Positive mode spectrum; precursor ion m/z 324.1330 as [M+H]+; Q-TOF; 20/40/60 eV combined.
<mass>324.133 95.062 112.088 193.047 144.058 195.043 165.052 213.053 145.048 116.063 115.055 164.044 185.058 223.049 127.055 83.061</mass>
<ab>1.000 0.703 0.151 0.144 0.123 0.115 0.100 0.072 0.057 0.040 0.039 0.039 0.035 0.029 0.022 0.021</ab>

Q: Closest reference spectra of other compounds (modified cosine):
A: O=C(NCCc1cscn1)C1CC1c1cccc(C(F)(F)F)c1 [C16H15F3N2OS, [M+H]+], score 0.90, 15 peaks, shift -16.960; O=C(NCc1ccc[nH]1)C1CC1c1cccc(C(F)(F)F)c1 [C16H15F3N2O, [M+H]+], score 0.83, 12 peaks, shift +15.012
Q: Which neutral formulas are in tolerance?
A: C8H18ClF4N7 (+2.8 ppm), C16H19F2N3S (-3.3 ppm), C16H16F3N3O (+3.6 ppm); 42 CHNOPSFCl formulas within 10 ppm
Q: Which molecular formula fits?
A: C16H16F3N3O
Q: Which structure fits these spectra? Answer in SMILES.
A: Cn1ccnc1CNC(=O)C1CC1c1cccc(C(F)(F)F)c1
